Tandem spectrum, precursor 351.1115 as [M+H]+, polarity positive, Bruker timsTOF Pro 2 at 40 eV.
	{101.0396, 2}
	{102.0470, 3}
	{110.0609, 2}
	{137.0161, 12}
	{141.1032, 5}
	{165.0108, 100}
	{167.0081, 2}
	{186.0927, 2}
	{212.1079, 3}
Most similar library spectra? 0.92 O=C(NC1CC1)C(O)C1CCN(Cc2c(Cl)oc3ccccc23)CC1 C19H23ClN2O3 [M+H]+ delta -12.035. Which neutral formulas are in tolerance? C17H19ClN2O4 (+2.5 ppm), C16H19F4O2P (-4.7 ppm), C11H25F2N2O2PS2 (-6.0 ppm); 105 CHNOPSFCl formulas within 10 ppm. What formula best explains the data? C17H19ClN2O4. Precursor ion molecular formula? C17H20ClN2O4+. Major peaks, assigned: 165.0108 C9H6ClO+, 141.1032 C7H13N2O+, 137.0161 C8H6Cl+. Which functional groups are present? carboxylic acid, amide, tertiary amine, benzene ring, piperidine, furan, aryl chloride. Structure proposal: CNC(=O)C1CCC(C(=O)O)N(Cc2c(Cl)oc3ccccc23)C1.
